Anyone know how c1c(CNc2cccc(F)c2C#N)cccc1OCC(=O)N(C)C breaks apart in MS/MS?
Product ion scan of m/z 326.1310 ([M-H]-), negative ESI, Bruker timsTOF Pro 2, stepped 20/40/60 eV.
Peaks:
92.0270|255;102.0366|24;115.0275|25;120.0261|73;133.0292|35;135.0360|311;237.0457|34;239.0614|333;240.0738|34;253.0782|49;281.0737|1000;326.1310|985
CCS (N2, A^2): 176.4
